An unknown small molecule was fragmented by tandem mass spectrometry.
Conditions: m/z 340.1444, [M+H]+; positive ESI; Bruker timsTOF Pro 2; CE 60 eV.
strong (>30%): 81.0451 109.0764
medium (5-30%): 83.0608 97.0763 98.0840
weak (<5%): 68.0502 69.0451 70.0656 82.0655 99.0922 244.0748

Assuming [M+H]+, what neutral mass results? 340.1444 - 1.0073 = 339.1371 Da.
Of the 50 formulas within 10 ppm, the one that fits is C14H21N5O3S (+1.8 ppm, RDBE 7).
Assigned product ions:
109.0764 C6H9N2+, loss of C8H13N3O3S
98.0840 C5H10N2+, loss of C9H12N3O3S
97.0763 C5H9N2+, loss of C9H13N3O3S
83.0608 C4H7N2+, loss of C10H15N3O3S
81.0451 C4H5N2+, loss of C10H17N3O3S
70.0656 C4H8N+, loss of C10H14N4O3S
68.0502 C4H6N+, loss of C10H16N4O3S
Fragment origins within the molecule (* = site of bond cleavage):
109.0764 *Cc1nccn1CC
98.0840 *CN1CCN(*)CC1
97.0763 *c1nccn1CC
83.0608 *N1CCN(*)CC1
Record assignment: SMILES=C1CN(Cc2nccn2CC)CCN1S(=O)(=O)Cc1ccon1; formula=C14H21N5O3S
